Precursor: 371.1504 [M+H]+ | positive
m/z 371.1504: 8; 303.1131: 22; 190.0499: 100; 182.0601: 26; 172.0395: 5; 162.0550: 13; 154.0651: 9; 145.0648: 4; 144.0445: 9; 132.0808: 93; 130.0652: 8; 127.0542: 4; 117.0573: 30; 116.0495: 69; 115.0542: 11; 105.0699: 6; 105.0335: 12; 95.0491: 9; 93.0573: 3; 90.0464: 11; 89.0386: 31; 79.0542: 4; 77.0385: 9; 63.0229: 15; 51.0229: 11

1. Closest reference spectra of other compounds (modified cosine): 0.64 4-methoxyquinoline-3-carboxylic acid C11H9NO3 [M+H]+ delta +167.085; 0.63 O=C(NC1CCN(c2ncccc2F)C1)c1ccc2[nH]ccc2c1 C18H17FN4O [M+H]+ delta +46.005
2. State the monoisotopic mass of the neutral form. 370.1430
3. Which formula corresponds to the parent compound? C22H18N4O2
4. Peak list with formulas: 132.0808 C9H10N+, 116.0495 C8H6N+, 89.0386 C7H5+
5. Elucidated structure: O=C(c1coc(-c2ccccc2)n1)N1CC(n2cccn2)Cc2ccccc21
6. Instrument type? Orbitrap ID-X, MSn scans merged into one pseudo-MS2
7. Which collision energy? stepped or merged NCE 20/30/40/60
